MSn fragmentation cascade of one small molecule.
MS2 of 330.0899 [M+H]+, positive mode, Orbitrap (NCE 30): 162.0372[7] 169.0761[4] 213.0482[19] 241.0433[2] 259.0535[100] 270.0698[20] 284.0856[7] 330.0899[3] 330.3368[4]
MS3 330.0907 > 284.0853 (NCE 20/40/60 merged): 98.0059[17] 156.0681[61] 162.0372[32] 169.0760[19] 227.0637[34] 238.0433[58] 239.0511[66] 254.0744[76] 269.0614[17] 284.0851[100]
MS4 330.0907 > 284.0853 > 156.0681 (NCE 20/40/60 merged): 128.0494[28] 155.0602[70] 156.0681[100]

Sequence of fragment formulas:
C16H16N3O3S+ -(CH2O2)-> C15H14N3OS+
{"formula": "C16H15N3O3S", "smiles": "COC(=O)CNC(=O)c1csc(-c2cc3ccccc3n2C)n1"}
